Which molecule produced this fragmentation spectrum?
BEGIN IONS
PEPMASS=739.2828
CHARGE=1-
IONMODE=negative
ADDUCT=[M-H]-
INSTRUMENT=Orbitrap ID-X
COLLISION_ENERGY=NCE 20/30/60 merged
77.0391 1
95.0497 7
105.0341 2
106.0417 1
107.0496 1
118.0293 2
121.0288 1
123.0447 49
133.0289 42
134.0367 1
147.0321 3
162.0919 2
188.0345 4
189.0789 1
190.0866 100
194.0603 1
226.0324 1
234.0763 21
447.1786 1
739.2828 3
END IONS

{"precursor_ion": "C37H47N4O8S2-", "fragments": "190.0866 C11H12NO2-, 133.0289 C8H5O2-, 95.0497 C6H7O-", "formula": "C37H48N4O8S2", "class": "Amino acids, peptides, and analogues", "smiles": "CCCCC1(CCCC)CN(c2ccccc2)c2cc(SC)c(OCC(=O)NC(C(=O)NC(CC)C(=O)O)c3ccc(O)cc3)cc2S(=O)(=O)N1", "name": "Odevixibat"}
